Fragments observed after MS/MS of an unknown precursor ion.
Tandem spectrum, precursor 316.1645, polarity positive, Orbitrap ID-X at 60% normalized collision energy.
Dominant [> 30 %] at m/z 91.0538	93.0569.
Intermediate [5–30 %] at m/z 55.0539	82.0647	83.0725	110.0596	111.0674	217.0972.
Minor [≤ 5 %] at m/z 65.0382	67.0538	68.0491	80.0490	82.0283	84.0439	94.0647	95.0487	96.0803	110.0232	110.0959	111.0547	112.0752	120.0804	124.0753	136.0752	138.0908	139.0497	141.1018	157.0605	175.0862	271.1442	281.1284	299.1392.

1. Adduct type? [M+H]+
2. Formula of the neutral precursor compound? C17H21N3O3
3. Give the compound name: 1-(1-benzyl-2,5-dioxopyrrolidin-3-yl)piperidine-4-carboxamide
4. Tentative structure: NC(=O)C1CCN(C2CC(=O)N(Cc3ccccc3)C2=O)CC1
